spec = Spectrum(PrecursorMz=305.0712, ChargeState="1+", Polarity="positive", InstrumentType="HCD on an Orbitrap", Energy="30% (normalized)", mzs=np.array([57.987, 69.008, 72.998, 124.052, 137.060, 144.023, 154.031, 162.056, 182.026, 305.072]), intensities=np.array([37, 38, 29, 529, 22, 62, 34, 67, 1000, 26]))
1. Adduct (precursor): [M+H]+
2. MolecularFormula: C13H12N4O3S
3. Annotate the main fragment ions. 124.052 C7H8O2+
4. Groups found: methoxy; benzene ring
5. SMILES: COc1ccc(OCc2nn3c(=O)c(C)nnc3s2)cc1
6. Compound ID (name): 7-[(4-methoxyphenoxy)methyl]-3-methyl-4H-[1,3,4]thiadiazolo[2,3-c][1,2,4]triazin-4-one
